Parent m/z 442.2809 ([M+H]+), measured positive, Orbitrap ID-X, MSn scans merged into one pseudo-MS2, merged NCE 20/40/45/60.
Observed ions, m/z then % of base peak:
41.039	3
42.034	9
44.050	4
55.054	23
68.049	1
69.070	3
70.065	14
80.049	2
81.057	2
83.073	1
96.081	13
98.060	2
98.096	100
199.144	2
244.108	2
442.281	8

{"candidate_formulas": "C21H39ClF3N3O (+0.6 ppm), C24H35N5O3 (-0.8 ppm), C19H36ClN9O (+1.1 ppm), C19H38F3N5OS (-2.9 ppm); 29 CHNOPSFCl formulas within 5 ppm", "formula": "C24H35N5O3", "fragments": "98.096 C6H12N+; 96.081 C6H10N+; 70.065 C4H8N+; 55.054 C4H7+; 44.050 C2H6N+; 42.034 C2H4N+; 41.039 C3H5+", "smiles": "CC(C)CN(C(=O)C1CN(Cc2nc3ccccc3c(=O)[nH]2)CCO1)C1CCN(C)CC1"}
